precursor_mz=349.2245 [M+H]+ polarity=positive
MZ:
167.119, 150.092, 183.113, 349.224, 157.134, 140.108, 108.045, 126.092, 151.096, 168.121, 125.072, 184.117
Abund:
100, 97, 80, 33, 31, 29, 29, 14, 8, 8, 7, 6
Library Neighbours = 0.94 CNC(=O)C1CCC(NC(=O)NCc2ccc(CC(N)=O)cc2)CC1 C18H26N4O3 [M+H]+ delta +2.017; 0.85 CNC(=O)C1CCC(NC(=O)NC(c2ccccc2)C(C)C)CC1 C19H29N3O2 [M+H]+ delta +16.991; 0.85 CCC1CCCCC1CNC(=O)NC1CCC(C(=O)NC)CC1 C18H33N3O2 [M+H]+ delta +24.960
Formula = C18H28N4O3
Name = N-methyl-4-({[(6-propoxypyridin-3-yl)methyl]carbamoyl}amino)cyclohexane-1-carboxamide
Smiles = CCCOc1ccc(CNC(=O)NC2CCC(C(=O)NC)CC2)cn1
Instrument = Bruker timsTOF Pro 2
Collision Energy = 20 eV
